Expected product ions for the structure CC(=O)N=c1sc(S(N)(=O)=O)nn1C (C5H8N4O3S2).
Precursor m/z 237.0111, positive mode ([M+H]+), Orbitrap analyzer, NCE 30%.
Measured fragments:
57.0446 (7%)  195.0008 (100%)
